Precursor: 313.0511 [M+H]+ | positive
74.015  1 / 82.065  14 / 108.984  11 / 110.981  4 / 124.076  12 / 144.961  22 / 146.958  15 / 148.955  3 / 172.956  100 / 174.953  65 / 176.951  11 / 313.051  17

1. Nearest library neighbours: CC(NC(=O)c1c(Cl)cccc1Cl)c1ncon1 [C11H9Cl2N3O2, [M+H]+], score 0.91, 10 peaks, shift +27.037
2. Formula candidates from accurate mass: C14H14Cl2N2O2 (+1.9 ppm), C15H11F3O2S (+2.0 ppm), C10H6F6N4O (-2.4 ppm), C11H13N4O3PS (-2.5 ppm), C10H14FO8P (+8.9 ppm); 91 CHNOPSFCl formulas within 10 ppm
3. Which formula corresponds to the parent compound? C14H14Cl2N2O2
4. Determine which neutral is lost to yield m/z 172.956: C7H12N2O
5. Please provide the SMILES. Cc1noc(C)c1CCNC(=O)c1c(Cl)cccc1Cl
6. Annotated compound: 2,6-dichloro-N-[2-(3,5-dimethyl-1,2-oxazol-4-yl)ethyl]benzamide
7. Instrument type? Bruker timsTOF Pro 2
8. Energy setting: stepped 20/40/60 eV
9. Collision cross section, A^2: 163.8
